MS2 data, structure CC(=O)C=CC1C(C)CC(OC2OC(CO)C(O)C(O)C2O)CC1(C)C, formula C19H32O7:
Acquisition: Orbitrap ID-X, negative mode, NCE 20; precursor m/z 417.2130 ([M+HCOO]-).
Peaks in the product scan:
44.9979	999
371.2061	51
417.2101	50
161.0457	20
